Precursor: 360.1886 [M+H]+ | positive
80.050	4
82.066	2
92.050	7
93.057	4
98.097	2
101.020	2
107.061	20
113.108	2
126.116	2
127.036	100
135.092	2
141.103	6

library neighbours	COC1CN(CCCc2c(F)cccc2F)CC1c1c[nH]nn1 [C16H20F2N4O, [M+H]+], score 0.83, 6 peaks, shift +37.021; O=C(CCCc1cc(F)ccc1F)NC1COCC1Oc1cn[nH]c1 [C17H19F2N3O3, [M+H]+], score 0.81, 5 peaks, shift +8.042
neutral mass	359.1809
candidate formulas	C20H23F2N3O (+1.1 ppm), C17H24F3N3O2 (-2.1 ppm), C16H30N3O2PS (+4.7 ppm), C14H26ClN7O2 (-6.5 ppm), C10H27FN7O4P (-9.2 ppm); 47 CHNOPSFCl formulas within 10 ppm
formula	C20H23F2N3O
rdbe	10
smiles	CCN(Cc1ccccn1)C1CCCN(Cc2ccc(F)cc2F)C1=O
instrument	Bruker timsTOF Pro 2
collision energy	60 eV
ccs	182.0
